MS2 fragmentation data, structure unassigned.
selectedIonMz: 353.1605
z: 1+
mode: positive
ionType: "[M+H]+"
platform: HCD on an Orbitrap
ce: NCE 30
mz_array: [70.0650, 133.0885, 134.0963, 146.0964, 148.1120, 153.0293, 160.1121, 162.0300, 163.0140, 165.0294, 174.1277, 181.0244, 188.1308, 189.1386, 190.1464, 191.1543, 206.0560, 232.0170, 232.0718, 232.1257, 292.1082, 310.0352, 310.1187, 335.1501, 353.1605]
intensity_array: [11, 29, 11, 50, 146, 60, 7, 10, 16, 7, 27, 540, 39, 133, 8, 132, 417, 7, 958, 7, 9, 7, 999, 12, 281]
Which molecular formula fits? C19H20N4O3. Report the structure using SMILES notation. Cc1cccc(N2CCN(C(=O)c3ccc4oc(=O)[nH]c4n3)CC2)c1C.
